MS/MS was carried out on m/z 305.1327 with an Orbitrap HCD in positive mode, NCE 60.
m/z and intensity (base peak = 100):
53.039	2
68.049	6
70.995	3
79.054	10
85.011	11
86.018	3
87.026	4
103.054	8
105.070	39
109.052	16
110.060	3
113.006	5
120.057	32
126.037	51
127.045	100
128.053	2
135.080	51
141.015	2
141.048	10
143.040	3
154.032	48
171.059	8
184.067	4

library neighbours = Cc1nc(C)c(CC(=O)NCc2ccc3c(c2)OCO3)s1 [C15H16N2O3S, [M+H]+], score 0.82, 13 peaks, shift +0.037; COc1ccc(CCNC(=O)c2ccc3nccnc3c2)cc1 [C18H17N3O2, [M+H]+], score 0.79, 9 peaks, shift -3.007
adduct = [M+H]+
neutral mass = 304.1245
formula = C16H20N2O2S
fragments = 154.032 C7H8NOS+; 141.048 C6H9N2S+; 135.080 C9H11O+; 127.045 C6H9NS+; 126.037 C6H8NS+; 120.057 C8H8O+; 105.070 C8H9+; 79.054 C6H7+
smiles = COc1ccc(CCNC(=O)Cc2sc(C)nc2C)cc1
